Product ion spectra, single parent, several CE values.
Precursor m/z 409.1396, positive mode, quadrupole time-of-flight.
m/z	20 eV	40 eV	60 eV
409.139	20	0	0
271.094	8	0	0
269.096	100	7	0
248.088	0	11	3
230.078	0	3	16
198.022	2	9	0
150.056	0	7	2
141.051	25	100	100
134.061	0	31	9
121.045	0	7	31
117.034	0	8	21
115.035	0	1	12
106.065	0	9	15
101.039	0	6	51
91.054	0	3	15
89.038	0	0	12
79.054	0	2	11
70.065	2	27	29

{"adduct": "[M+H]+", "formula": "C20H22F2N2O3S", "smiles": "Cc1ccc(S(=O)(=O)N2CCCC2)cc1C(=O)NC(C)c1ccc(F)c(F)c1"}
